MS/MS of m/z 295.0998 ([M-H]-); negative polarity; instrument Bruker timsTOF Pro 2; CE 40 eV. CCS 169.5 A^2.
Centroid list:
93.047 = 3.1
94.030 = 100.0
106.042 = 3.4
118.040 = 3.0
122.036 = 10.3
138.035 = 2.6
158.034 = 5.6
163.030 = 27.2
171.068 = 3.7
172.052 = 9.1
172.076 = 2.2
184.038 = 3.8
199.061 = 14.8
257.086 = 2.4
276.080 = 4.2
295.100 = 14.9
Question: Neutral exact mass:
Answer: 296.1073
Question: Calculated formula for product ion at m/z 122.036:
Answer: C5H4N3O-
Question: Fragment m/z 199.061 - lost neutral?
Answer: C6H5F
Question: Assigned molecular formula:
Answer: C16H13FN4O
Question: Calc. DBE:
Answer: 12
Question: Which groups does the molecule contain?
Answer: amide, benzene ring, pyridine, pyrazole, aryl fluoride
Question: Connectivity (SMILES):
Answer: c1(C)cc(NC(=O)c2ccc(F)cc2)n(-c2ccccn2)n1
